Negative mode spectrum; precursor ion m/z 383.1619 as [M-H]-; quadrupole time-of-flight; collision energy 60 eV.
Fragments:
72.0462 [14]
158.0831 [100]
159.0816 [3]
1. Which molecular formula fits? C21H24N2O5
2. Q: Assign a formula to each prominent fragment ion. 158.0831 C7H12NO3-; 72.0462 C3H6NO-
3. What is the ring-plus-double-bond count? 11
4. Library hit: 2-{3-[(naphthalen-2-yl)formamido]-N-(oxan-4-yl)propanamido}acetic acid
5. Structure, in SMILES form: O=C(O)CN(C(=O)CCNC(=O)c1ccc2ccccc2c1)C1CCOCC1
